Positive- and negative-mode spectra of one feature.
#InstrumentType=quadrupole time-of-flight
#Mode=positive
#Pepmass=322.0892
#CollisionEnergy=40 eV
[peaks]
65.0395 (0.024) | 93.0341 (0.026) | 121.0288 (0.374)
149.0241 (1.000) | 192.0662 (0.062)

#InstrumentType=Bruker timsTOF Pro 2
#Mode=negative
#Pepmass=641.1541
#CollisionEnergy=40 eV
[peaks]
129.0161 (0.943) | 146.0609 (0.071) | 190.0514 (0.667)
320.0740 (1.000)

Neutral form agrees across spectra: 321.0819 from 322.0892 as [M+H]+; 321.0807 from 641.1541 as [2M-H]-.
{"formula": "C16H13F2NO4", "fragments": "from the [2M-H]- precursor, 320.0740 C16H12F2NO4-, 190.0514 C10H8NO3-, 146.0609 C9H8NO-, 129.0161 C6H3F2O-", "smiles": "O=C(O)c1cccc(C(=O)NCCOc2ccc(F)cc2F)c1"}
